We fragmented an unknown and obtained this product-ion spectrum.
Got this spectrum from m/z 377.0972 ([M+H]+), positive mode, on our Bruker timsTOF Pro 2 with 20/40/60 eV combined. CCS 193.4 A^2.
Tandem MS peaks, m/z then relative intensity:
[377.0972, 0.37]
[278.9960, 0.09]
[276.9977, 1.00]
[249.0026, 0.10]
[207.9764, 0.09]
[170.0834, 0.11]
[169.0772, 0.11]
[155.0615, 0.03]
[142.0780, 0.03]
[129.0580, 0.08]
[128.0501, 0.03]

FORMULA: C17H21BrN4O
SMILES: Cc1nn(-c2ccc(C(=O)N3CCC(CN)C3)cc2)c(C)c1Br
